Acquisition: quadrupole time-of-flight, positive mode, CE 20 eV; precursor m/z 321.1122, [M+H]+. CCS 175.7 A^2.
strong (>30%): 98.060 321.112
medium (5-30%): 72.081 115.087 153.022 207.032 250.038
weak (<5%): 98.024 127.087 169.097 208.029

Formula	C15H17ClN4O2
Smiles	O=C(NCCc1nc(-c2cccc(Cl)c2)no1)N1CCCC1
